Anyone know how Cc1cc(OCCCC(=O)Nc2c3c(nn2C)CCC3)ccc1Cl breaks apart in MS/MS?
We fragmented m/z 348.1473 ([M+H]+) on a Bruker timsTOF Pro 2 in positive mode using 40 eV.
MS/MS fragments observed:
109.0763,53 <C6H9N2+> / 110.0719,94 <C5H8N3+> / 121.0766,108 <C7H9N2+> / 136.0875,40 <C7H10N3+> / 138.1033,1000 <C7H12N3+> / 155.0264,41 <C8H8ClO+> / 164.0819,48 <C8H10N3O+> / 206.1293,47 <C11H16N3O+>
